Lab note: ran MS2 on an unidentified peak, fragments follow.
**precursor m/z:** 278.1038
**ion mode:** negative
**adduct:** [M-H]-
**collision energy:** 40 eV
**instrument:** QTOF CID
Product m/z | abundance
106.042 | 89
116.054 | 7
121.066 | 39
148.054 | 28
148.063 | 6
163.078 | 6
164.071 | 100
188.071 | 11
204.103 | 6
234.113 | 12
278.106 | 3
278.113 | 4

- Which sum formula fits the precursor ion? C14H16NO5-
- Main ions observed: 234.113 C13H16NO3-; 164.071 C9H10NO2-; 148.054 C9H8O2-; 121.066 C8H9O-; 106.042 C7H6O-
- Which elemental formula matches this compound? C14H17NO5
- how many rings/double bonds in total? 7
- Identity: rac-(2R,3S)-3-(3-methoxy-4-methylbenzamido)oxolane-2-carboxylic acid
- Report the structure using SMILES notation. c1(OC)cc(C(=O)NC2CCOC2C(=O)O)ccc1C
